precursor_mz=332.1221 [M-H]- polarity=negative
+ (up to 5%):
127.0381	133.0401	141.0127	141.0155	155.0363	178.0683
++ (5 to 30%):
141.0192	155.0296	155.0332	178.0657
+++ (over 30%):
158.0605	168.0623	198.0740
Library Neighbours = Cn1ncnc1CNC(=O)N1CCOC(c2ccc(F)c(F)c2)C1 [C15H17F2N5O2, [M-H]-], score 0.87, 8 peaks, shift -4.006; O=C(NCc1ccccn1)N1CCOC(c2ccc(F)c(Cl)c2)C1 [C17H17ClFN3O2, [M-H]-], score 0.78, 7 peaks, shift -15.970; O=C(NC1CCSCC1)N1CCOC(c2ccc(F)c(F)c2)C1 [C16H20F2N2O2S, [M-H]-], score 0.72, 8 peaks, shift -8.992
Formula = C17H17F2N3O2
Fragments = 198.0740 C10H10F2NO-, 168.0623 C9H8F2N-, 158.0605 C10H8NO-, 155.0332 C8H5F2O-, 141.0155 C7H3F2O-, 133.0401 C7H5N2O-
Smiles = O=C(NCc1cccnc1)N1CCOC(c2ccc(F)c(F)c2)C1
Name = 2-(3,4-difluorophenyl)-N-[(pyridin-3-yl)methyl]morpholine-4-carboxamide
Instrument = Bruker timsTOF Pro 2
Collision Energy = 20 eV
Ccs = 178.9
